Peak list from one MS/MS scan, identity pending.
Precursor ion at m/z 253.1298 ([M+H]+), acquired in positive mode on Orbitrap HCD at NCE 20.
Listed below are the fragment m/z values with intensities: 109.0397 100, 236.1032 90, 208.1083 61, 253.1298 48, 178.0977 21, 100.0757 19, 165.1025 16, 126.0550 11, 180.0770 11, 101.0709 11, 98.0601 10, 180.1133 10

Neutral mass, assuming [M+H]+: 253.1298 - 1.0073 = 252.1225 Da.
For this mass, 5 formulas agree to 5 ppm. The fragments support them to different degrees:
C11H16N4O3 +1.1 ppm, 100%
C9H18F2N4S +2.0 ppm, 25%
C11H24O2S2 +3.0 ppm, 0%
C8H17FN4O4 -3.4 ppm, 11%
C6H17ClN8O +4.5 ppm, 22%
m/z 109.0397 unexplained by C9H18F2N4S; explained by C11H16N4O3 as C5H5N2O+.
C11H16N4O3 accounts for the largest share of fragment intensity and is selected (+1.1 ppm, RDBE 6).
Formulas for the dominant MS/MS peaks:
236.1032 C11H14N3O3+, loss of ammonia (H3N)
208.1083 C10H14N3O2+, loss of formamide (or NH3 + CO) (CH3NO)
178.0977 C9H12N3O+, loss of C2H5NO2
165.1025 C9H13N2O+, loss of C2H4N2O2
126.0550 C6H8NO2+, loss of C5H9N3O
109.0397 C5H5N2O+, loss of C6H12N2O2
100.0757 C5H10NO+, loss of C6H7N3O2; methylene-morpholinium
Pieces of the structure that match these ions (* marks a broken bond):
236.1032 *C(=O)N1CC(C)OC(c2nc(C3CC3)no2)C1
208.1083 *N1CC(C)OC(c2nc(C3CC3)no2)C1
126.0550 *C(=O)N1CC(*)OC(C)C1
109.0397 *c1nc(C2CC2)no1
We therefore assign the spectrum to CC1CN(C(N)=O)CC(c2nc(C3CC3)no2)O1, a compound of formula C11H16N4O3.
Remember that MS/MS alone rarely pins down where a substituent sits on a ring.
